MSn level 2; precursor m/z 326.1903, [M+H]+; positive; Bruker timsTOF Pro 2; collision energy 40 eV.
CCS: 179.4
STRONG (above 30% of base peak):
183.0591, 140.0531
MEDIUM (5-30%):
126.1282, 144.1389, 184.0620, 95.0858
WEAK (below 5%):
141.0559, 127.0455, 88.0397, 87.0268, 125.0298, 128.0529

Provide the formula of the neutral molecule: C16H27N3O2S. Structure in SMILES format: OC1CCCCC1CN(C)C(=O)NCCc1ncc(CC)s1. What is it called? 3-[2-(5-ethyl-1,3-thiazol-2-yl)ethyl]-1-[(2-hydroxycyclohexyl)methyl]-1-methylurea.
